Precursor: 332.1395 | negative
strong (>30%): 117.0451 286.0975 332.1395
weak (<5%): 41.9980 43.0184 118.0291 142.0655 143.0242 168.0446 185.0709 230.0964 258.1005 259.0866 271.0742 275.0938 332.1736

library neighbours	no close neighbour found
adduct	[M-H]-
formula	C20H19N3O2
groups	amide, benzene ring, pyridine
smiles	n1c(C)c(C(=O)NN=Cc2ccccc2OCC)cc2ccccc12
instrument	Orbitrap ID-X
collision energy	NCE 20%
